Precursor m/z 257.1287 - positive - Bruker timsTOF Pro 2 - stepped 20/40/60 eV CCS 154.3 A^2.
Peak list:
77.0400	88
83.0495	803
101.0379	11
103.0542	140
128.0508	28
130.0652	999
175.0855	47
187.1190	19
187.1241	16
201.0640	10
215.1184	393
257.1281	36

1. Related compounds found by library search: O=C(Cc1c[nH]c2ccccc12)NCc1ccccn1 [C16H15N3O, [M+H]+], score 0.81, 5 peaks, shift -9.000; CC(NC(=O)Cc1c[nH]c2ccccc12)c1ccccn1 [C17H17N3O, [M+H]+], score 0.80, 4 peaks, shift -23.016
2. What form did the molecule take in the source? [M+H-H2O]+
3. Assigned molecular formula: C15H18N2O3
4. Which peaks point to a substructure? 77.0400 = phenyl
5. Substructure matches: carboxylic acid, amide, benzene ring, indole
6. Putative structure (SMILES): CC(C)(CC(=O)O)NC(=O)Cn1ccc2ccccc21
